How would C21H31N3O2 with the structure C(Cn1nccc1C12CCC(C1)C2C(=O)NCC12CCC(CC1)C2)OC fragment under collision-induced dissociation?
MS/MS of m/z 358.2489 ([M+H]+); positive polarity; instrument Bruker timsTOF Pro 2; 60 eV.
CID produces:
peak 109.1020 449,
peak 119.0617 695,
peak 130.0664 458,
peak 131.0668 732,
peak 133.0772 999,
peak 145.0778 418,
peak 157.0769 440,
peak 159.0927 652
